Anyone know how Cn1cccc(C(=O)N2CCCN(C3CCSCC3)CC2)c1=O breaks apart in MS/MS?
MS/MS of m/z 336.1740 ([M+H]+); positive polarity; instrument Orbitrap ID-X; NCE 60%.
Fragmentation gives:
m/z & intensità & assegnazione \\
58.9947 & 39 & C2H3S+ \\
101.0417 & 106 & C5H9S+ \\
136.0392 & 1000 & C7H6NO2+ \\
165.0659 & 44 & C8H9N2O2+ \\
179.0818 & 49 & C9H11N2O2+ \\
193.0974 & 81 & C10H13N2O2+ \\
248.1187 & 76 &  \\
